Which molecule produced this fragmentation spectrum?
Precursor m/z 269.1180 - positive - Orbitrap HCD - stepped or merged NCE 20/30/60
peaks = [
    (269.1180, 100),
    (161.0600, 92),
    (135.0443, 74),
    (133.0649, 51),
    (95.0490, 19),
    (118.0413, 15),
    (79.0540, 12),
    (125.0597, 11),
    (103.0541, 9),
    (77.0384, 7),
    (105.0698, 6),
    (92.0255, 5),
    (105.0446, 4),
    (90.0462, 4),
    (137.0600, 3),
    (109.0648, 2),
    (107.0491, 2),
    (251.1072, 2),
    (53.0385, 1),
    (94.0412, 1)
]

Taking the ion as [M+H]+, the neutral mass is 269.1180 - 1.0073 = 268.1107 Da.
Mass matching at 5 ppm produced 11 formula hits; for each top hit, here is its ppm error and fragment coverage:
C10H16N6OS +0.3 ppm, 97%
C14H17FO4 -1.4 ppm, 99%
C17H16O3 +2.9 ppm, 99%
C7H14F2N6O3 +4.4 ppm, 96%
Rather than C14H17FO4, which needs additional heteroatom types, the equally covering C17H16O3 is selected (+2.9 ppm, RDBE 10).
Here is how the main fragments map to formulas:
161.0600 C10H9O2+, loss of C7H8O
135.0443 C8H7O2+, loss of C9H10O; methylenedioxybenzyl or methoxybenzoyl
133.0649 C9H9O+, loss of C8H8O2
118.0413 C8H6O+, loss of C9H11O2
105.0698 C8H9+, loss of C9H8O3
103.0541 C8H7+, loss of C9H10O3
95.0490 C6H7O+, loss of C11H10O2
79.0540 C6H7+, loss of C11H10O3
77.0384 C6H5+, loss of C11H12O3; phenyl
Annotation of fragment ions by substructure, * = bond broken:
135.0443 *C(=O)c1ccc(OC)cc1
133.0649 *C=Cc1ccc(OC)cc1
118.0413 *C=Cc1ccc(O*)cc1
105.0698 *C=Cc1ccc(*)cc1
Structural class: Phenylpropanoids and polyketides > Linear 1,3-diarylpropanoids > Chalcones and dihydrochalcones
Solution: 4,4'-Dimethoxychalcone (C17H16O3), SMILES c1cc(C(=O)C=Cc2ccc(OC)cc2)ccc1OC.
